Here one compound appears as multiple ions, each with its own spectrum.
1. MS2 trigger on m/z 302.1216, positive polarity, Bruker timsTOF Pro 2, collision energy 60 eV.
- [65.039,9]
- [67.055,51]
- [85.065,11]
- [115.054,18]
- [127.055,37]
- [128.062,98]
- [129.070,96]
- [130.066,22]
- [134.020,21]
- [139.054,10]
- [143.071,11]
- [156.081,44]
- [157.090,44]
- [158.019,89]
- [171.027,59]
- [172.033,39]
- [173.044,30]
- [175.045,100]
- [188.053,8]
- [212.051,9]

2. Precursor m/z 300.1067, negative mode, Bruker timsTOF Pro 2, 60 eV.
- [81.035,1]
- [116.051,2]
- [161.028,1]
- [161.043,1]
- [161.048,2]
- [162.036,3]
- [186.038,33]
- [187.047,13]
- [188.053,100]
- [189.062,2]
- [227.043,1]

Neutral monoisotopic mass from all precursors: 301.1143 from 302.1216 as [M+H]+; 301.1140 from 300.1067 as [M-H]-.
Formula	C17H19NO2S
Fragments	from the [M+H]+ precursor, 175.045 C10H9NS+, 171.027 C11H7S+, 158.019 C10H6S+, 157.090 C11H11N+, 67.055 C5H7+
Smiles	Cc1ccsc1-c1cccc(NC(=O)C2CCOCC2)c1
